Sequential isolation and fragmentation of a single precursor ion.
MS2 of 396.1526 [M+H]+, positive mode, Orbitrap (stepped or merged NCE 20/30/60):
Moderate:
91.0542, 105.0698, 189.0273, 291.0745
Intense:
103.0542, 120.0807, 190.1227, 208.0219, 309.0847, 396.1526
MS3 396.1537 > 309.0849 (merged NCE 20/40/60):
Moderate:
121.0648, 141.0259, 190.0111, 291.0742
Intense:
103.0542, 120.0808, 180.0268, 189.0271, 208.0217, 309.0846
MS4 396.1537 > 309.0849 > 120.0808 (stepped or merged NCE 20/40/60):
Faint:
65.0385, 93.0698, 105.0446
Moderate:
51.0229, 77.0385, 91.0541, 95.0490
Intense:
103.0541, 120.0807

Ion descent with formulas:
C19H21F3N3O3+ -(C4H9NO)-> C15H12F3N2O2+ -(C7H2F3NO2)-> C8H10N+
Formula: C19H20F3N3O3
Smiles: O=C(NC(CN1CCOCC1)c1ccccc1)c1cc(C(F)(F)F)c[nH]c1=O
